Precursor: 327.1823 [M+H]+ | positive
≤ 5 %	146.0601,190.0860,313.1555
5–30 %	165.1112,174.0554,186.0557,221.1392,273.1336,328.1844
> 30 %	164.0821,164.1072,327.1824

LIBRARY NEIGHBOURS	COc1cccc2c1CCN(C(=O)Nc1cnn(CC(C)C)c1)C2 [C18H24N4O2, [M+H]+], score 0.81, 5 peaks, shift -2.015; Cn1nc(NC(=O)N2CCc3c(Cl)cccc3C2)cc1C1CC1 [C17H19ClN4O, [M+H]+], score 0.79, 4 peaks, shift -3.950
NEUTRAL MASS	326.1743
FORMULA	C18H22N4O2
PRECURSOR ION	C18H23N4O2+
FRAGMENTS	273.1336 C14H17N4O2+; 164.1072 C10H14NO+; 164.0821 C8H10N3O+
GROUPS	urea, benzene ring, pyrazole
SMILES	CC1COc2ccccc2CN1C(=O)Nc1cnn(C2CCC2)c1
NAME	N-(1-cyclobutyl-1H-pyrazol-4-yl)-3-methyl-2,3,4,5-tetrahydro-1,4-benzoxazepine-4-carboxamide
INSTRUMENT	Bruker timsTOF Pro 2
COLLISION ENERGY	20 eV
CCS	183.8
